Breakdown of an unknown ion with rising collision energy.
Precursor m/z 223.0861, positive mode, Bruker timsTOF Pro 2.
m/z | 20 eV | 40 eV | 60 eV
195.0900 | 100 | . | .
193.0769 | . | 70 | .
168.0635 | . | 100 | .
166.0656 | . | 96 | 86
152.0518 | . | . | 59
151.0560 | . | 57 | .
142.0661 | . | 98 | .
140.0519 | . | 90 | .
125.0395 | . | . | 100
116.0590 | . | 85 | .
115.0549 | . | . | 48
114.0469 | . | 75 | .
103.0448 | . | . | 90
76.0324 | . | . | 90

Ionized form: [M+H-CH3OH]+. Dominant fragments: 193.0769 C13H9N2+; 166.0656 C12H8N+; 125.0395 C10H5+; 115.0549 C9H7+; 114.0469 C9H6+; 76.0324 C6H4+. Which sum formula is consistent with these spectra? C15H14N2O2. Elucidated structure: COC(=O)c1ccc(C=C(C)c2cnccn2)cc1.
